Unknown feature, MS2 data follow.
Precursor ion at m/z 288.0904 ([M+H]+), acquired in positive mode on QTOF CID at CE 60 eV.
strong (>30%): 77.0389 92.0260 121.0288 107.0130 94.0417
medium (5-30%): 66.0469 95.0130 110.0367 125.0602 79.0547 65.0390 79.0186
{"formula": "C12H17NO5S", "smiles": "COc1ccc(S(=O)(=O)N2CC(CO)C2)cc1OC", "name": "[1-(3,4-dimethoxybenzenesulfonyl)azetidin-3-yl]methanol"}
